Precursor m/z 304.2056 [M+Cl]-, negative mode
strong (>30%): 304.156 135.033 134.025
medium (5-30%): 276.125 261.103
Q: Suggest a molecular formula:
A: C16H31NO2
Q: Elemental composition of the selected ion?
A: C16H31ClNO2-
Q: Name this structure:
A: 4-butyl-N-(2-hydroxy-2-methylbutyl)cyclohexane-1-carboxamide
Q: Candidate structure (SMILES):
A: CCCCC1CCC(C(=O)NCC(C)(O)CC)CC1
Q: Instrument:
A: Orbitrap ID-X
Q: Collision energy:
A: merged NCE 15/20/60
